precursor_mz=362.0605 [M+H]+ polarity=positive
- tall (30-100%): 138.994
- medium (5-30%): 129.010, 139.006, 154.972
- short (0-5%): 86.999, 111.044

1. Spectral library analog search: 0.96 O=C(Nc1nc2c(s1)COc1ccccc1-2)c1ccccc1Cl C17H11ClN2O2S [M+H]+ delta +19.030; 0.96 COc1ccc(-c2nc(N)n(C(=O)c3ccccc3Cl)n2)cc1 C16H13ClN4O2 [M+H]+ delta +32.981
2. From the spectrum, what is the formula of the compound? C18H16ClNO3S
3. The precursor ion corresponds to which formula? C18H17ClNO3S+
4. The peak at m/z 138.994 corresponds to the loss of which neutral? C11H13NO2S
5. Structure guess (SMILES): O=C(Oc1ccccc1C(=S)N1CCOCC1)c1ccc(Cl)cc1
6. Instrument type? Orbitrap ID-X
7. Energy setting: 60% (normalized)
